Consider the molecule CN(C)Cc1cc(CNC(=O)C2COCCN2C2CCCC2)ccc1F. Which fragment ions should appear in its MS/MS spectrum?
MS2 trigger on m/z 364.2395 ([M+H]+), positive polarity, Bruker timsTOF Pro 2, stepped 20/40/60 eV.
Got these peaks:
strong (> 30 %): 86.060 [C4H8NO+]; 154.123 [C9H16NO+]; 364.240 [C20H31FN3O2+] | medium (5–30 %): 123.061 [C8H8F+] | weak (≤ 5 %): 103.055 [C8H7+]; 138.071 [C8H9FN+]; 152.108; 296.177 [C15H23FN3O2+]
Collision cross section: 182.8
